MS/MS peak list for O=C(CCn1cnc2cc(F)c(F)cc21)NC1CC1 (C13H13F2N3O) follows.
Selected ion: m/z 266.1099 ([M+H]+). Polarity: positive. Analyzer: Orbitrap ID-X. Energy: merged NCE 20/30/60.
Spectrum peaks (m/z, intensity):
41.038 Th / 18 C3H5+, 56.049 Th / 3 C3H6N+, 58.065 Th / 3 C3H8N+,
70.065 Th / 3 C4H8N+, 84.044 Th / 9 C4H6NO+, 112.075 Th / 100 C6H10NO+,
155.041 Th / 3 C7H5F2N2+, 199.031 Th / 2 C11H4FN2O+, 209.052 Th / 8 C10H7F2N2O+,
266.110 Th / 78 C13H14F2N3O+
